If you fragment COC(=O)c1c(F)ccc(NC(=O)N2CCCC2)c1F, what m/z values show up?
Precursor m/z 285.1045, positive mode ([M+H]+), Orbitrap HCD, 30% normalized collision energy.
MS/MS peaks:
```text
* 55.0540	20
* 70.0648	19
* 72.0804	62
* 98.0597	59
* 182.0045	57
* 211.0312	11
* 233.0719	3
* 253.0781	100
* 265.0982	6
* 271.0888	29
* 285.1046	5
```
